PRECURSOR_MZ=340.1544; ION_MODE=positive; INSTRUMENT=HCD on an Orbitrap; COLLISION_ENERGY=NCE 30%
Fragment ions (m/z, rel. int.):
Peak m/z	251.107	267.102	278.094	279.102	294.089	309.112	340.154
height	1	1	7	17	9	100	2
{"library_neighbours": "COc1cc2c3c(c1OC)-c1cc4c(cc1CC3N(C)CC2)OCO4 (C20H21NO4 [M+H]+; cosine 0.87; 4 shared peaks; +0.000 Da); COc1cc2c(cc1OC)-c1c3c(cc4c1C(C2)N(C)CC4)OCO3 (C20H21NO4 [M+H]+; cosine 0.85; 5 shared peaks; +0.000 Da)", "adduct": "[M+H]+", "formula": "C20H21NO4", "precursor_ion": "C20H22NO4+", "smiles": "COc1ccc2c(c1OC)CC1c3c(cc4c(c3-2)OCO4)CCN1C", "name": "Crebanine", "reported_from": "Stephania venosa, Stephania bancroftii, Stephania cephalantha, Stephania abyssinica and 5 more"}
